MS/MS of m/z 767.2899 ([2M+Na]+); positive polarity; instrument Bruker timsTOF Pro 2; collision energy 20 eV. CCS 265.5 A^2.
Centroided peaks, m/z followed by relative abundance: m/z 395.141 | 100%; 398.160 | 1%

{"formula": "C20H24N2O3S", "precursor_ion": "C40H48N4NaO6S2+"}
